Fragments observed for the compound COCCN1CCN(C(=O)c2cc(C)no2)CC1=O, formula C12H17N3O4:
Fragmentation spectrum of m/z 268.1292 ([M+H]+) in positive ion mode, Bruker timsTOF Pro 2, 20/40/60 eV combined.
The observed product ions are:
# >30%
82.0292 [C4H4NO+] 125.0713 [C6H9N2O+] 236.1033 [C11H14N3O3+]
# 5-30%
110.0242 [C5H4NO2+] 153.0654 [C7H9N2O2+] 268.1301 [C12H18N3O4+]
# <5%
70.0656 [C4H8N+] 127.0869 [C6H11N2O+]
